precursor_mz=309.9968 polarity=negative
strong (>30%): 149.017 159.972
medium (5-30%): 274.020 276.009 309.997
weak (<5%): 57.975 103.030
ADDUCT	[M-H]-
FORMULA	C13H11Cl2N3S
RDBE	9
SMILES	C(NC(=S)Nc1ccc(Cl)cc1Cl)c1ccncc1
INSTRUMENT	Orbitrap ID-X
COLLISION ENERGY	NCE 20
